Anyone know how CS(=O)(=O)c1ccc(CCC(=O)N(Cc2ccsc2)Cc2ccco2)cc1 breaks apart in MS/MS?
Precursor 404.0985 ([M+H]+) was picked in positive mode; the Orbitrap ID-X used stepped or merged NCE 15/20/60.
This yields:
strong (>30%): 81.0332 [C5H5O+] 97.0104 [C5H5S+] 126.0371 [C6H8NS+] 336.0724 [C16H18NO3S2+]
medium (5-30%): 177.0370 [C10H9OS+] 53.0383 [C4H5+] 110.0600 [C6H8NO+] 404.0992 [C20H22NO4S2+]
weak (<5%): 320.0954 [C16H18NO4S+] 115.0539 [C9H7+] 240.0689 [C11H14NO3S+]
